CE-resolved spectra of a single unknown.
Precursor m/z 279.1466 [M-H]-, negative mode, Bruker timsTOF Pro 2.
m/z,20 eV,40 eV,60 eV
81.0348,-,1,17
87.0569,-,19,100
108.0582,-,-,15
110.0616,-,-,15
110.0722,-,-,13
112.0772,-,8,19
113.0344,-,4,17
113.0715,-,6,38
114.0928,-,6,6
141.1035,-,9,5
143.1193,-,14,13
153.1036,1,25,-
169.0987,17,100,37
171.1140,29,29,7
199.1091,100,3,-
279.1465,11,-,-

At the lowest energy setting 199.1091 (C9H15N2O3-) is the base peak; at the highest, 87.0569 (C3H7N2O-) is.
- Fragment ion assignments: 199.1091 C9H15N2O3-, 171.1140 C8H15N2O2-, 169.0987 C8H13N2O2-, 153.1036 C8H13N2O-, 143.1193 C7H15N2O-, 113.0715 C5H9N2O-, 113.0344 C4H5N2O2-, 112.0772 C6H10NO-
- Elemental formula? C13H20N4O3
- Top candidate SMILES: CN(Cc1ncc[nH]1)C(=O)CN1CCCCC(O)C1=O
